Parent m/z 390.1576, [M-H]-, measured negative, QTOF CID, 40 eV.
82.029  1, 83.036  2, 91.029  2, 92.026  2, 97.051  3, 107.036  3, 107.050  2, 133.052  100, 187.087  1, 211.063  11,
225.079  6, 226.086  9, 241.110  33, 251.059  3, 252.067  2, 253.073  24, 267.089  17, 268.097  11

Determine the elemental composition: C21H21N5O3
Major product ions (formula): 253.073 C13H9N4O2-; 241.110 C13H13N4O-; 133.052 C6H5N4-
Which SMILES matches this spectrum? COc1cccc(C2C(C(=O)Nc3ccccc3OC)=C(C)Nc3ncnn32)c1
